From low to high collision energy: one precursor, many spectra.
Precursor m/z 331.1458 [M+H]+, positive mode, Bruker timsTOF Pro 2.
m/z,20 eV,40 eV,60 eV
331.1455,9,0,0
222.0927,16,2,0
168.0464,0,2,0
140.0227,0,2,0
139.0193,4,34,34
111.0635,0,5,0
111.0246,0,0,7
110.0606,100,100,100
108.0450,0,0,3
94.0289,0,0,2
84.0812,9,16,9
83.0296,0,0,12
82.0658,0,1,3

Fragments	222.0927 C12H13FNO2+, 139.0193 C7H4FO2+, 110.0606 C6H8NO+, 84.0812 C5H10N+, 83.0296 C5H4F+
Formula	C18H19FN2O3
Smiles	Cc1cnccc1OC1CCN(C(=O)c2cccc(F)c2O)CC1
Name	2-fluoro-6-{4-[(3-methylpyridin-4-yl)oxy]piperidine-1-carbonyl}phenol
